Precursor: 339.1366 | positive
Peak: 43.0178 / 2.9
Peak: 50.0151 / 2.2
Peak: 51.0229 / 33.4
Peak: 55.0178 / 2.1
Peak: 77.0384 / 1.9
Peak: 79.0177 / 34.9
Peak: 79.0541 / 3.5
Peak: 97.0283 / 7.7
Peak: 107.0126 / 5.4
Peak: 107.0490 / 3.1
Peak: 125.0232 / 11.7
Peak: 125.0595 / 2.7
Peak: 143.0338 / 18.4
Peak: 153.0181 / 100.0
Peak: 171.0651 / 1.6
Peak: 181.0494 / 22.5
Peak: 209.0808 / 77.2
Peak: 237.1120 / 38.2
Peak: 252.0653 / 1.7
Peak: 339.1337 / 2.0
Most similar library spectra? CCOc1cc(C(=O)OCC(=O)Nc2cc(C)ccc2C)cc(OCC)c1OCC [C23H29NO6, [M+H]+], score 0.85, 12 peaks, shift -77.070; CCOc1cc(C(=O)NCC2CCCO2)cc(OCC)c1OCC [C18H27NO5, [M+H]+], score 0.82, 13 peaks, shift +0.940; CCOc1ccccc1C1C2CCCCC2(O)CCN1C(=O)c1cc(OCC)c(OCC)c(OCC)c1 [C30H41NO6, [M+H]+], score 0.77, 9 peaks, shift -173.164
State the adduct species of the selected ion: [M+H]+
What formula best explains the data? C16H22N2O4S
Which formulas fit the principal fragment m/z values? 237.1120 C13H17O4+; 209.0808 C11H13O4+
Groups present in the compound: amide, thioether, benzene ring
Please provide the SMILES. CCOc1cc(C(=O)NC2=NCCS2)cc(OCC)c1OCC
MS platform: Orbitrap ID-X, MSn scans merged into one pseudo-MS2
Collision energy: NCE 20/30/40/60 merged
